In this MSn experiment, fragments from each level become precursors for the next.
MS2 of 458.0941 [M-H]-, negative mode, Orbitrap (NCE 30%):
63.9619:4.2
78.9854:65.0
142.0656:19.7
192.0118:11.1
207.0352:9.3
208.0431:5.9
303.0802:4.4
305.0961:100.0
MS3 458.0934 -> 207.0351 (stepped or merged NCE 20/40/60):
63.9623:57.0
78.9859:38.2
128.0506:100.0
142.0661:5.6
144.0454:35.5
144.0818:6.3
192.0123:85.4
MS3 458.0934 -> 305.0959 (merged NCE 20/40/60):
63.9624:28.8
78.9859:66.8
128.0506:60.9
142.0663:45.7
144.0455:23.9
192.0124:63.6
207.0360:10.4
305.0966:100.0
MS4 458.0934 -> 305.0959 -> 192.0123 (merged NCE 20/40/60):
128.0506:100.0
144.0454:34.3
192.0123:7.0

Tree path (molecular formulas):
C22H21ClN3O4S- -(C7H4ClNO)-> C15H17N2O3S- -(C6H11NO)-> C9H6NO2S-
Q: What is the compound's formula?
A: C22H22ClN3O4S
Q: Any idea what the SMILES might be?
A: O=C(CS(=O)(=O)c1cn(CC(=O)N2CCCC2)c2ccccc12)Nc1cccc(Cl)c1
